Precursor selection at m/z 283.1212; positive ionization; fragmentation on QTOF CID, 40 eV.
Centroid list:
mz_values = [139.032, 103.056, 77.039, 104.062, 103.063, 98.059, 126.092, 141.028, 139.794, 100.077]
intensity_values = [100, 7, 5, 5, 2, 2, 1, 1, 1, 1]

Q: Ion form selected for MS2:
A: [M+H]+
Q: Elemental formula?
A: C14H19ClN2O2
Q: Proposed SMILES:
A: COC1CC(C(N)=O)N(Cc2ccc(C)c(Cl)c2)C1
